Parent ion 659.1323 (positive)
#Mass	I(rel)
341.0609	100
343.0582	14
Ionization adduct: [2M+Na]+. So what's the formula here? C12H18N2O4S2. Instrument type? Bruker timsTOF Pro 2. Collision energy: 20/40/60 eV combined. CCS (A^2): 243.0.
